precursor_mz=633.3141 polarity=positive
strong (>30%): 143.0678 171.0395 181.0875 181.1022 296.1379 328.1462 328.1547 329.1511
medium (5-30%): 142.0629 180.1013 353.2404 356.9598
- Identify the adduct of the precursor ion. [2M+Na]+
- Exact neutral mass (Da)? 305.1627
- Which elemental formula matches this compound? C17H23NO4
- 2D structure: CC(C)C1OCCC1C(=O)NC(C)(C(=O)O)c1ccccc1
- State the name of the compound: 2-phenyl-2-{[2-(propan-2-yl)oxolan-3-yl]formamido}propanoic acid
- Instrument: Bruker timsTOF Pro 2
- Which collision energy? 60 eV
- Collision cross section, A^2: 245.2
